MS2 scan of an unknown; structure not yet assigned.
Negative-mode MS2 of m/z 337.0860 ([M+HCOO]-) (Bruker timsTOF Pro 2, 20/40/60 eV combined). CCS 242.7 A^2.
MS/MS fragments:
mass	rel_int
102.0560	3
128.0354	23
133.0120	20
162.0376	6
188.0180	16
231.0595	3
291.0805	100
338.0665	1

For [M+HCOO]- the neutral molecule weighs 337.0860 - 44.9982 = 292.0878.
48 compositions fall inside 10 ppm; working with C14H16N2O3S (-1.3 ppm; RDBE 8).
Explained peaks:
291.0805 C14H15N2O3S-, loss of formic acid from the adduct (CH2O2)
231.0595 C12H11N2OS-, loss of C3H6O4
188.0180 C10H6NOS-, loss of C5H11NO4
162.0376 C9H8NS-, loss of C6H9NO5
133.0120 C8H5S-, loss of C7H12N2O5
128.0354 C5H6NO3-, loss of C10H11NO2S
102.0560 C4H8NO2-, loss of C11H9NO3S
Putative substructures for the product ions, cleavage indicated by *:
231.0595 *CC(*)NC(=O)NCc1cc2ccccc2s1
188.0180 *C(=O)NCc1cc2ccccc2s1
162.0376 *NCc1cc2ccccc2s1
133.0120 *c1cc2ccccc2s1
The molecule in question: rac-1-[(1-benzothiophen-2-yl)methyl]-3-[(3R,4R)-4-hydroxyoxolan-3-yl]urea (C14H16N2O3S), SMILES s1c(CNC(=O)NC2COCC2O)cc2ccccc12.
